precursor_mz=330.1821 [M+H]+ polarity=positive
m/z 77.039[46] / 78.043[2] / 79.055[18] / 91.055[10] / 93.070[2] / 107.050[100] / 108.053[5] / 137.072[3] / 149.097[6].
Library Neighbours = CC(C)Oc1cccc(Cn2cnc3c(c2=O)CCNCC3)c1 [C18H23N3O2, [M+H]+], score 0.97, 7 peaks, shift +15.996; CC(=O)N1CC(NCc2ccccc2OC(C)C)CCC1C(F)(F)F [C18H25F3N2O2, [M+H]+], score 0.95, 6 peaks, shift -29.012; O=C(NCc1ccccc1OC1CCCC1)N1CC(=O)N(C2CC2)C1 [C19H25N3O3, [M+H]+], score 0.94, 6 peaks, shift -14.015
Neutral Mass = 329.1739
Candidate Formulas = C18H23N3O3 (+2.7 ppm), C9H28N7O2PS (-4.4 ppm), C16H20FN7 (-4.9 ppm), C23H23NO (-9.5 ppm); 35 CHNOPSFCl formulas within 10 ppm
Formula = C18H23N3O3
Smiles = CCCOc1cccc(CNC(=O)Cn2cc3c(n2)CCOC3)c1
Instrument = Bruker timsTOF Pro 2
Collision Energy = 60 eV
